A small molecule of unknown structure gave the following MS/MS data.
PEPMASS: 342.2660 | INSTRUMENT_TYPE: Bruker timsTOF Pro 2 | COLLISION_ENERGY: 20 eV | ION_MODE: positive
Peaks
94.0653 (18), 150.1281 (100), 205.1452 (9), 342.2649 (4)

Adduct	[M+H]+
Neutral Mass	341.2579
Formula	C20H31N5
Groups	tertiary amine; piperidine
Smiles	C1C(c2nnc3n2CCC3)CCCN1Cc1cccn1CCC(C)C
